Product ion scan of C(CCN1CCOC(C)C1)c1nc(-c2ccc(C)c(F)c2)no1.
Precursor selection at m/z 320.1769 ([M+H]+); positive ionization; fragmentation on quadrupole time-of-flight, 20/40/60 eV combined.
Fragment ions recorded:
{320.177, 100}; {170.118, 63}; {177.046, 31}; {219.093, 20}; {109.045, 16}; {149.052, 10}; {112.076, 7}; {191.098, 5}; {100.076, 4}; {102.092, 3}; {83.029, 3}; {114.092, 3}
